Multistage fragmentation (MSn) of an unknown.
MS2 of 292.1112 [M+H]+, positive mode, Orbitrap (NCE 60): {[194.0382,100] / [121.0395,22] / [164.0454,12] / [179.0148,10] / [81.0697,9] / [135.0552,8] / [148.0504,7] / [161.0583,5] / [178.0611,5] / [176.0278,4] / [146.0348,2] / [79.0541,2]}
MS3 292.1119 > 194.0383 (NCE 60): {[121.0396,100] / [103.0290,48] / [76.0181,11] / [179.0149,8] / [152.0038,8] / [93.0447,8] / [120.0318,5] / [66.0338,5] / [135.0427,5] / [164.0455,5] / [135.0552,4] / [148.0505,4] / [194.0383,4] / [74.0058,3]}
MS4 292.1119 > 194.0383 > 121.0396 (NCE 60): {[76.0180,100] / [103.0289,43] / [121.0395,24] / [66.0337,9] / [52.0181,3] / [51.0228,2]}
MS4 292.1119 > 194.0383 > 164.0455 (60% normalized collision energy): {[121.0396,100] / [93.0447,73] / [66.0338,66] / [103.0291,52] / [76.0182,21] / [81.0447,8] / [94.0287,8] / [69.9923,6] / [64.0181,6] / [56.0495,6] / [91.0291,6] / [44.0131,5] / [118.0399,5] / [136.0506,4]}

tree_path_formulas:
C14H18N3O2S+ -(C6H10O)-> C8H8N3OS+
{"formula": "C14H17N3O2S", "name": "8-((1S,2S)-2-Hydroxy-2-methylcyclopentyl)-2-(methylthio)pyrido[2,3-d]pyrimidin-7(8H)-one", "smiles": "CSc1ncc2ccc(=O)n(C3CCCC3(C)O)c2n1"}
